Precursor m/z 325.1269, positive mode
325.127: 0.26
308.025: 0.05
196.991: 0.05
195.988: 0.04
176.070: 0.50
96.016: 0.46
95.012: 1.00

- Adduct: [M+Na]+
- Formulas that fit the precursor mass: C13H20F2N4S (0.0 ppm), C15H18N4O3 (-0.7 ppm), C12H22ClF3N2O (+1.3 ppm), C7H20ClFN8O2 (-1.6 ppm), C9H24Cl2N6O (-3.9 ppm); 17 CHNOPSFCl formulas within 5 ppm
- Elemental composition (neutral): C15H18N4O3
- What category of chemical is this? Organic acids and derivatives > Carboxylic acids and derivatives > Carboxylic acid derivatives
- Structure, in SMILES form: O=C(NCc1noc(C2CCCC2)n1)c1coc(C2CC2)n1
- Identify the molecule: N-[(5-cyclopentyl-1,2,4-oxadiazol-3-yl)methyl]-2-cyclopropyl-1,3-oxazole-4-carboxamide
- Instrument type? Orbitrap ID-X
- Collision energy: 30% (normalized)
